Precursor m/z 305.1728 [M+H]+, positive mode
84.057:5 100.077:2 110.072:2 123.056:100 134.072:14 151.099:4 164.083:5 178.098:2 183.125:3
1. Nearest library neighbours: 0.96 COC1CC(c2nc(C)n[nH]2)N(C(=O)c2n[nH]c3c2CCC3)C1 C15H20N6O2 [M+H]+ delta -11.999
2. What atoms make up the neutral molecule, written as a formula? C14H20N6O2
3. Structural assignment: CCc1cc(C(=O)N2CC(OC)CC2c2nc(C)n[nH]2)[nH]n1
4. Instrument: Bruker timsTOF Pro 2
5. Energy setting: 40 eV
6. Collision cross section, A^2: 173.7
